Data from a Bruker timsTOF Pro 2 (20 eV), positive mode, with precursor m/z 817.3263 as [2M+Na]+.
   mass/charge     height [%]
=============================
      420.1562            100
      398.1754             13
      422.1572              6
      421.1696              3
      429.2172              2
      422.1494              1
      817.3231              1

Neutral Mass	397.1671
Formula	C18H27N3O5S
